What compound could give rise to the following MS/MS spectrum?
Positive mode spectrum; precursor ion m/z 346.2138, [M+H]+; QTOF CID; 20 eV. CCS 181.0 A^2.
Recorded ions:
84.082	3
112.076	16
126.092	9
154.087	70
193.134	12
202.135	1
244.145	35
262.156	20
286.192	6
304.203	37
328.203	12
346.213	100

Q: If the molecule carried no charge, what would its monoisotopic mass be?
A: 345.2052
Q: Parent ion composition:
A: C19H28N3O3+
Q: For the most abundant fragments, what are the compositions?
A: 304.203 C17H26N3O2+; 244.145 C14H18N3O+; 154.087 C8H12NO2+
Q: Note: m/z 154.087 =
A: C8H12NO2+
Q: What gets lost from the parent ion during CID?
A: C2H2O (ketene) to 304.203
Q: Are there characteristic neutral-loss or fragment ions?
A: 84.082 = tetrahydropyridinium (piperidine type)
Q: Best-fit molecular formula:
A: C19H27N3O3
Q: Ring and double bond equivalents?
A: 8
Q: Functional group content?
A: amide; benzene ring; piperidine
Q: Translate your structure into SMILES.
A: CC(=O)N1CCCC(C(=O)Nc2cccc(NC(=O)C(C)(C)C)c2)C1
Q: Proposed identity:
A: 1-acetyl-N-[3-(2,2-dimethylpropanamido)phenyl]piperidine-3-carboxamide
